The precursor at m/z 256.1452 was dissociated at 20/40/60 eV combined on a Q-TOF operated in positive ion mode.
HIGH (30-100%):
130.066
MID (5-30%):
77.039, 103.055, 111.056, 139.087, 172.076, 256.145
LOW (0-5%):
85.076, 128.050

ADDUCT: [M+H]+
FORMULA: C15H17N3O
SMILES: CN(CCC#N)C(=O)CCn1ccc2ccccc21
